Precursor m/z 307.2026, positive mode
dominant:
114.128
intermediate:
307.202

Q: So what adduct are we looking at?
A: [M+H]+
Q: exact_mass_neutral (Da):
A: 306.1943
Q: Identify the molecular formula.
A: C17H26N2O3
Q: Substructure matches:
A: carboxylic acid, amide, secondary amine, benzene ring
Q: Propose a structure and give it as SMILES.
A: c1ccc(CC(NC(=O)C(CC(C)(C)C)NC)C(=O)O)cc1
Q: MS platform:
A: Bruker timsTOF Pro 2
Q: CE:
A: 20 eV
